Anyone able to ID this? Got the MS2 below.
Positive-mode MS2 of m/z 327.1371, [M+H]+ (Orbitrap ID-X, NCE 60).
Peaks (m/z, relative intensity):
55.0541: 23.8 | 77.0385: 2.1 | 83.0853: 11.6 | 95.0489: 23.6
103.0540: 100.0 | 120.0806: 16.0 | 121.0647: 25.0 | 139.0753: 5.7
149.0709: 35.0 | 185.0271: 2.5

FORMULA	C15H22N2O4S
GROUPS	alcohol, sulfonamide, urea, benzene ring
NAME	Hydroxyhexamide
SMILES	CC(O)c1ccc(S(=O)(=O)NC(=O)NC2CCCCC2)cc1
